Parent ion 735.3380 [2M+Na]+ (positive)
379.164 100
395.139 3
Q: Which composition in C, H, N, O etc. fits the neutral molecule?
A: C20H24N2O4
Q: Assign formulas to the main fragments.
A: 379.164 C20H24N2NaO4+
Q: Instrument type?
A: Bruker timsTOF Pro 2
Q: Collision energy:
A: stepped 20/40/60 eV
Q: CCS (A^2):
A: 252.0
